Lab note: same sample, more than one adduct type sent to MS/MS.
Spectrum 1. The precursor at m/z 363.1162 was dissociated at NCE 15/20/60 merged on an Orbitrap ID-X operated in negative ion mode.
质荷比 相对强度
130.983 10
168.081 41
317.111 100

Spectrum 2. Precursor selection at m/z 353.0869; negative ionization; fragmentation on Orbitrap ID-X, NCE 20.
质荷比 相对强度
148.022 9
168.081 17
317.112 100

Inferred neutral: 318.1180 from 363.1162 as [M+HCOO]-, 318.1175 from 353.0869 as [M+Cl]-
1. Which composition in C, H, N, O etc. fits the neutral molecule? C20H18N2S
2. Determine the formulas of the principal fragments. from the [M+Cl]- precursor, 317.112 C20H17N2S-; 168.081 C12H10N-; 148.022 C8H6NS-
3. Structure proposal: S=C(NCc1ccccc1)Nc1ccc(-c2ccccc2)cc1
